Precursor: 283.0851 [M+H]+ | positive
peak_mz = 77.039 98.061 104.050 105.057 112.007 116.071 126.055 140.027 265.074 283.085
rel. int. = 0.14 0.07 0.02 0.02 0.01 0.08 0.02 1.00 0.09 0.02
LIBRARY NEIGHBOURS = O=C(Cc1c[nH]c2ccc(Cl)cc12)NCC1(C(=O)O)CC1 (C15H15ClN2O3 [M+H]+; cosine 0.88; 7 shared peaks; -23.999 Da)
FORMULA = C13H15ClN2O3
FRAGMENTS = 265.074 C13H14ClN2O2+, 140.027 C7H7ClN+, 116.071 C5H10NO2+, 98.061 C5H8NO+, 77.039 C6H5+
SMILES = c1(NCC(=O)NC2CC(C(=O)O)C2)ccccc1Cl
NAME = (1s,3s)-3-{2-[(2-chlorophenyl)amino]acetamido}cyclobutane-1-carboxylic acid
INSTRUMENT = Bruker timsTOF Pro 2
COLLISION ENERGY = 20/40/60 eV combined
CCS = 167.0
